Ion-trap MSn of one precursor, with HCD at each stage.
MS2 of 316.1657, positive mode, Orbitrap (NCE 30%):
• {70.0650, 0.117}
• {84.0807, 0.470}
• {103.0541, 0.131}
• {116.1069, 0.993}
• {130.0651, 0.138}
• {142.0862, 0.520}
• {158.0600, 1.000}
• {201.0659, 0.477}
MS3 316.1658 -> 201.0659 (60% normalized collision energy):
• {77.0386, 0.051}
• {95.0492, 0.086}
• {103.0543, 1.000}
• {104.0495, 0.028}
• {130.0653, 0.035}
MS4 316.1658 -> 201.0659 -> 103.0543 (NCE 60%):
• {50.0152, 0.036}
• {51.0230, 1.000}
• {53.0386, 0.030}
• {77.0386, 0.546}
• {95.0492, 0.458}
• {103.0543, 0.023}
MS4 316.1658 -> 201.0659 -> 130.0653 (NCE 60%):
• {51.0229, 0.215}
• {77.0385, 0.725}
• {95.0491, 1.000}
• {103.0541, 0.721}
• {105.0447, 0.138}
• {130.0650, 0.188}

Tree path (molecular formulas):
C17H22N3O3+ -(C6H13NO)-> C11H9N2O2+ -(C2HNO2)-> C9H8N+
Which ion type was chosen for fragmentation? [M+H]+
Give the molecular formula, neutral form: C17H21N3O3
SMILES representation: COC1CCCN(C(=O)NCc2coc(-c3ccccc3)n2)C1
